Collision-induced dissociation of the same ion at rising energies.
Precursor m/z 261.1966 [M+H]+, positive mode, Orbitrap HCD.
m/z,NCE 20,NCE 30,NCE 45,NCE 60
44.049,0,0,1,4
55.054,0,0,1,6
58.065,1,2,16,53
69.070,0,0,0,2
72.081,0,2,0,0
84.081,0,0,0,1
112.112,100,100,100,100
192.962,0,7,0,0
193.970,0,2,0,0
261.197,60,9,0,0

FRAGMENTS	112.112 C7H14N+; 58.065 C3H8N+
FORMULA	C16H24N2O
SMILES	Cc1cccc(C)c1NC(=O)CN1CCCCCC1
NAME	Pincainide
